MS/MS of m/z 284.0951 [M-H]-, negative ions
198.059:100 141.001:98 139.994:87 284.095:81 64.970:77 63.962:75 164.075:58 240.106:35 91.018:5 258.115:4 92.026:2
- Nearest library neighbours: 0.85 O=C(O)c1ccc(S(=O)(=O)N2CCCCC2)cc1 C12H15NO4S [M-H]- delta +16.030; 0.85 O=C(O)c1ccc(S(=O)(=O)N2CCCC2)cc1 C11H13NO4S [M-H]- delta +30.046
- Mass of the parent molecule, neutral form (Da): 285.1035
- Chemical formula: C13H19NO4S
- Which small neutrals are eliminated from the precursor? CO2 (carbon dioxide) to 240.106
- Moieties: carboxylic acid; sulfonamide; benzene ring
- Compound: probenecid
- What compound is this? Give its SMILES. O=S(=O)(c1ccc(C(=O)O)cc1)N(CCC)CCC
- Instrument: Orbitrap ID-X
- Which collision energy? stepped or merged NCE 20/30/60
